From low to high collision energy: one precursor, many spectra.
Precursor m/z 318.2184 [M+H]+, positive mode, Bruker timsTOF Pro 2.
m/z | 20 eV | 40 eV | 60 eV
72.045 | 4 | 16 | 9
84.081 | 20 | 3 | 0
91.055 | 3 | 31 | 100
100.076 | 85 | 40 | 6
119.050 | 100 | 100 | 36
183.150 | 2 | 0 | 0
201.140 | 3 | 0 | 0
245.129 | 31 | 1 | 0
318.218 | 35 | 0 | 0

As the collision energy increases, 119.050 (C8H7O+) gives way to 91.055 (C7H7+) as the dominant ion.
1. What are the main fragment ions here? 245.129 C14H17N2O2+, 119.050 C8H7O+, 100.076 C5H10NO+, 91.055 C7H7+, 84.081 C5H10N+, 72.045 C3H6NO+
2. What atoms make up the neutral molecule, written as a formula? C18H27N3O2
3. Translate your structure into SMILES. CCN(CC)C(=O)N1CCC(NC(=O)c2ccccc2C)CC1
